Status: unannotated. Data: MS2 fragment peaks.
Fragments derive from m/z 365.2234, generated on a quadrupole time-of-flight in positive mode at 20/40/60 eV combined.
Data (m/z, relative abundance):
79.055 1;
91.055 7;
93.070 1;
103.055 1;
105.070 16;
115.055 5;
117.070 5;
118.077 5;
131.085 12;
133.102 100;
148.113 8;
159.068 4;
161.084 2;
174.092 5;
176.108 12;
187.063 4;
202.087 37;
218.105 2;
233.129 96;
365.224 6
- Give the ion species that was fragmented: [M+H]+
- Monoisotopic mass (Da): 364.2151
- What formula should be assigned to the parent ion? C23H29N2O2+
- Propose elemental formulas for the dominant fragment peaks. 233.129 C13H17N2O2+; 202.087 C12H12NO2+; 133.102 C10H13+
- The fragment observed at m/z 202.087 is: C12H12NO2+
- What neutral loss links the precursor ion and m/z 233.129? C10H12
- Characteristic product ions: 91.055 = benzyl/tropylium
- what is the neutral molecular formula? C23H28N2O2
- Unsaturation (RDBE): 11
- Which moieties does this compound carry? amide, lactam, benzene ring
- Propose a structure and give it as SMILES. Cc1ccc(C)c(C(C)N(C)C(=O)c2ccc3c(c2)C(C)(C)C(=O)N3C)c1
- Compound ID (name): N-[1-(2,5-dimethylphenyl)ethyl]-N,1,3,3-tetramethyl-2-oxo-2,3-dihydro-1H-indole-5-carboxamide
